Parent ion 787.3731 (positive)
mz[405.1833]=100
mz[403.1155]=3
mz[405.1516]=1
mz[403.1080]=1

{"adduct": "[2M+Na]+", "formula": "C17H24F2N6O2", "precursor_ion": "C34H48F4N12NaO4+", "instrument": "Bruker timsTOF Pro 2", "collision_energy": "stepped 20/40/60 eV", "ccs": "267.1"}
